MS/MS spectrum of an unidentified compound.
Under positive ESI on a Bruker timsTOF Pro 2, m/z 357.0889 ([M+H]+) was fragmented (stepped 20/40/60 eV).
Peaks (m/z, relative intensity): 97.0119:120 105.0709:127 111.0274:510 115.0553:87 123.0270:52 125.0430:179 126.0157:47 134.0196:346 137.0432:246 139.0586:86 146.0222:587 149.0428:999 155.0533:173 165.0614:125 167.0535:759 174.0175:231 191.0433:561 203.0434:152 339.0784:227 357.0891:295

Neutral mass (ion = [M+H]+): 357.0889 - 1.0073 = 356.0816 Da.
Formula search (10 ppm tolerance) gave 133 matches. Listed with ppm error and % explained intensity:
C11H13FN8O3S +0.2 ppm, 100%
C13H16F4N2O3S -0.4 ppm, 100%
C15H14F2N2O6 -1.0 ppm, 100%
C16H15F3N2O2S +2.8 ppm, 100%
The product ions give C16H15F3N2O2S and C15H14F2N2O6 the same support; formula: C16H15F3N2O2S (+2.8 ppm, RDBE 9).
With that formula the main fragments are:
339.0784 C16H14F3N2OS+, loss of water (H2O)
203.0434 C8H6F3N2O+, loss of C8H10OS
191.0433 C7H6F3N2O+, loss of C9H10OS
146.0222 C6H3F3N+, loss of C10H13NO2S
Cleavage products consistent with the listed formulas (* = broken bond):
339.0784 *CCc1sccc1C(*)(C)CNC(=O)c1ncccc1C(F)(F)F
203.0434 *CNC(=O)c1ncccc1C(F)(F)F
191.0433 *NC(=O)c1ncccc1C(F)(F)F
146.0222 *c1ncccc1C(F)(F)F
The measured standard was N-({4-methyl-4H,6H,7H-thieno[3,2-c]pyran-4-yl}methyl)-3-(trifluoromethyl)pyridine-2-carboxamide (C16H15F3N2O2S), SMILES CC1(CNC(=O)c2ncccc2C(F)(F)F)OCCc2sccc21.
